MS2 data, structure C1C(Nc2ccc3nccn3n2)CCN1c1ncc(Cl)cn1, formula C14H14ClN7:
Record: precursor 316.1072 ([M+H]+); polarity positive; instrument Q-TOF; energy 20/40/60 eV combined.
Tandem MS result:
TALL (> 30 %): [316.1079]
MEDIUM (5–30 %): [182.0486; 135.0671; 142.0172; 120.0561; 180.0333; 112.9906]
SHORT (≤ 5 %): [167.0250; 187.0985; 140.0015; 108.0561; 78.0348; 159.0672; 175.0989]
CCS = 181.0
